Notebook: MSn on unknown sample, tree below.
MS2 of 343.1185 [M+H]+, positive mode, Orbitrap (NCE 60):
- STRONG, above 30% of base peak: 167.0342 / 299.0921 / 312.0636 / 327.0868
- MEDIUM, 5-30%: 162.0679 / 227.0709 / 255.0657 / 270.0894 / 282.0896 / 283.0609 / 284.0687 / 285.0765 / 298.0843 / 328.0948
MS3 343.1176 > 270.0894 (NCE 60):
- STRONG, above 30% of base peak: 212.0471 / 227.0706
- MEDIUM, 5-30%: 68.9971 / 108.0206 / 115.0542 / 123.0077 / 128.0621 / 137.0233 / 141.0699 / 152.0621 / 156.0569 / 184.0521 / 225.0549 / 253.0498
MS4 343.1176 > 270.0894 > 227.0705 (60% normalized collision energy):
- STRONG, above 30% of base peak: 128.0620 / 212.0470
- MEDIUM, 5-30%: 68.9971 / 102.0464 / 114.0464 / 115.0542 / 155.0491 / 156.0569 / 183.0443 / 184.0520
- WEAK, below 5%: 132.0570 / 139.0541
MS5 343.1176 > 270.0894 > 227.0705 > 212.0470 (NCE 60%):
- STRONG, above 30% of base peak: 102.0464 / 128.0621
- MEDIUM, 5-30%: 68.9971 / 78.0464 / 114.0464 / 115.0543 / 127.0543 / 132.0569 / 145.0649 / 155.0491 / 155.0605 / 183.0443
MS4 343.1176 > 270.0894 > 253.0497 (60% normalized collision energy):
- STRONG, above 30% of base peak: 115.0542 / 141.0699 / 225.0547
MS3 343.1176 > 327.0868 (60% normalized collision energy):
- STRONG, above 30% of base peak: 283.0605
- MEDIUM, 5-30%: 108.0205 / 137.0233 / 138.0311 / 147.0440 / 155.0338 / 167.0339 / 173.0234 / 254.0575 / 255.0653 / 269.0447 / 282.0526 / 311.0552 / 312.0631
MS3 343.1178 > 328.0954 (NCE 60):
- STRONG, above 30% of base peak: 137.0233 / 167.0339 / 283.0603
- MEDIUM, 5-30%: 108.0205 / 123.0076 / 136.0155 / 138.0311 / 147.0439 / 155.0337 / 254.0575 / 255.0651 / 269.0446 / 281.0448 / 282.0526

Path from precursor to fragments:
C19H19O6+ -(C3H5O2)-> C16H14O4+ -(C2H3O)-> C14H11O3+ -(CH3)-> C13H8O3+
C19H19O6+ -(C3H5O2)-> C16H14O4+ -(CH5)-> C15H9O4+
C19H19O6+ -(CH4)-> C18H15O6+
C19H19O6+ -(CH3)-> C18H16O6+
FORMULA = C19H18O6
NP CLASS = Shikimates and Phenylpropanoids > Flavonoids
SMILES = COc1cc(OC)c2c(=O)cc(-c3ccc(OC)c(OC)c3)oc2c1
NAME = 5,7,3',4'-Tetramethoxyflavone
REPORTED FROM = Kaempferia parviflora, Boesenbergia rotunda, Piper porphyrophyllum, Piper cubeba
